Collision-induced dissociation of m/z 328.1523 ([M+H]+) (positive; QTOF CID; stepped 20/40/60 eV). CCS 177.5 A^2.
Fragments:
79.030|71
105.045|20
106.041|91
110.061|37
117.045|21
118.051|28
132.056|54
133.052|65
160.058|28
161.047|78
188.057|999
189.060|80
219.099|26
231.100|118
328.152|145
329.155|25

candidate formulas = C15H17N7O2 (+2.0 ppm), C12H21ClF3N5 (+3.9 ppm), C8H22FN9S2 (+8.1 ppm); 43 CHNOPSFCl formulas within 10 ppm
formula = C15H17N7O2
precursor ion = C15H18N7O2+
name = 3-[(3,5-dimethyl-1,2-oxazol-4-yl)methyl]-3-methyl-1-[1-(pyrimidin-2-yl)-1H-pyrazol-4-yl]urea
smiles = c1ccnc(-n2cc(NC(=O)N(C)Cc3c(C)noc3C)cn2)n1
